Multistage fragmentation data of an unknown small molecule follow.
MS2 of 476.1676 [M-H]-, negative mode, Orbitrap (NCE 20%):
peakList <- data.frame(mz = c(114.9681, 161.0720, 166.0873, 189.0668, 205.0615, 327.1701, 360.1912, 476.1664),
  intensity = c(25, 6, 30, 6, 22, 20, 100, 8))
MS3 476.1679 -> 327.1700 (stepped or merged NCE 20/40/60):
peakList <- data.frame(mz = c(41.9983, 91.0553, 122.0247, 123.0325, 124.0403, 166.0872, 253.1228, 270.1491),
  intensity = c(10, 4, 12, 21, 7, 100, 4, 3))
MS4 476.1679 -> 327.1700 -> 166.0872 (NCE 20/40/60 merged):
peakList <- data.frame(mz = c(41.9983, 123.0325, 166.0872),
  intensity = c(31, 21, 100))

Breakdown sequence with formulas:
C23H30N3O4S2- -(C4H7NOS2)-> C19H23N2O3- -(C10H11NO)-> C9H12NO2-
Question: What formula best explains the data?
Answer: C23H31N3O4S2
Question: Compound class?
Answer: Organic acids and derivatives > Carboxylic acids and derivatives > Amino acids, peptides, and analogues
Question: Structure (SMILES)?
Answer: CNC(=O)C(Cc1ccccc1)NC(=O)C(CC(C)C)C(CSc1cccs1)C(=O)NO
Question: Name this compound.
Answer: batimastat
